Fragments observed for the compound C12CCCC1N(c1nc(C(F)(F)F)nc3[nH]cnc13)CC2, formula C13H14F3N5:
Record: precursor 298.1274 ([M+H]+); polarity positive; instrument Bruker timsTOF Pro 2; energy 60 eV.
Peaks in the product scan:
INTERMEDIATE [5-30%] | 67.0544 [C5H7+],78.0154,90.0154,115.0108,142.0215,146.0471 [C6H4N5+],184.0433 [C6H4F2N5+],216.0498 [C7H5F3N5+]
DOMINANT [above 30% of base peak] | 119.0355 [C5H3N4+],169.0325 [C6H3F2N4+],196.0436 [C7H4F2N5+]
